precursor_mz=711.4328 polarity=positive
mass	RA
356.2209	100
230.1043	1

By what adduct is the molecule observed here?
[2M+H]+
So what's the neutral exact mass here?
355.2121
Which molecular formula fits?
C18H25N7O
What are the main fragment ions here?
356.2209 C18H26N7O+
Structure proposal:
CN1CC2CCC(C1)N2C(=O)C1CCN(c2ccc3nncn3n2)CC1
Instrument:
Bruker timsTOF Pro 2
CE:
20/40/60 eV combined
CCS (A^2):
290.9
